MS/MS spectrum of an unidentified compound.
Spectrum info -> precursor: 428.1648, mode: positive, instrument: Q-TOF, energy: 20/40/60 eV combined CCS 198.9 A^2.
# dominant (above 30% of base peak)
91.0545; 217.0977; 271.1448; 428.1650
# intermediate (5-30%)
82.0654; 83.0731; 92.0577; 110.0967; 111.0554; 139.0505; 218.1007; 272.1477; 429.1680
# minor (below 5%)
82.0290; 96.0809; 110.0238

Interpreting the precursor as [M+H]+ gives M = 428.1648 - 1.0073, i.e. 427.1575 Da.
formula_candidates=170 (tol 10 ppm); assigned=C22H25N3O4S; error=+2.2 ppm; rdbe=12
Fragment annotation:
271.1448 C16H19N2O2+, loss of C6H7NO2S
217.0977 C12H13N2O2+, loss of C10H13NO2S
139.0505 C6H7N2O2+, loss of C16H19NO2S
91.0545 C7H7+, loss of C15H19N3O4S; benzyl/tropylium
83.0731 C5H9N+, loss of C17H17N2O4S
These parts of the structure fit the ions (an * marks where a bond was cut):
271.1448 *C1CCN(C2CC(=O)N(Cc3ccccc3)C2=O)CC1
91.0545 *Cc1ccccc1
83.0731 *C1CCN(*)CC1
Note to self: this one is O=C1CC(N2CCC(NS(=O)(=O)c3ccccc3)CC2)C(=O)N1Cc1ccccc1, C22H25N3O4S.
